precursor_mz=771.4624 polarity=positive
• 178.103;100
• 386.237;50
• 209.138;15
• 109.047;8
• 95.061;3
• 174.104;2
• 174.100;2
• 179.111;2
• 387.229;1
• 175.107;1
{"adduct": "[2M+H]+", "formula": "C21H28FN5O", "precursor_ion": "C42H57F2N10O2+", "rdbe": "10", "smiles": "CC(C)c1nnc2n1CC(NC(=O)C1CCCN1Cc1ccc(F)cc1)CC2", "instrument": "Bruker timsTOF Pro 2", "collision_energy": "60 eV", "ccs": "282.4"}
